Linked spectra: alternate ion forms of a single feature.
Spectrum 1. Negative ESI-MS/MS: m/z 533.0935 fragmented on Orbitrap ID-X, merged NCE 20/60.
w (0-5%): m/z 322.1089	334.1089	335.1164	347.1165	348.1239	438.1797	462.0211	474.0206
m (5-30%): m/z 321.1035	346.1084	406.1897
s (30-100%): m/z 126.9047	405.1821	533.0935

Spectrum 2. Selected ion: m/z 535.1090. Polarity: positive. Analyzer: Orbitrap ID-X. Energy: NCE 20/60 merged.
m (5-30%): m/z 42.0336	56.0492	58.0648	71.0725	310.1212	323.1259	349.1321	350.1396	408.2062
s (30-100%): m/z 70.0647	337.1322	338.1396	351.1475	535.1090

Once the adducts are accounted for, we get 534.1008 from 533.0935 as [M-H]-; 534.1017 from 535.1090 as [M+H]+.
Q: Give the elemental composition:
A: C25H23IN6
Q: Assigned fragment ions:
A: from the [M-H]- precursor, 474.0206 C22H13IN5-; 406.1897 C25H22N6-; 405.1821 C25H21N6-; 334.1089 C21H12N5-; 126.9047 I-
Q: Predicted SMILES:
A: c1c(-c2nc3ccc(N4CCN(C)CC4)cc3[nH]2)ccc2nc(-c3ccccc3I)[nH]c12
Q: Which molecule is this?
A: ortho-iodoHoechst 33258
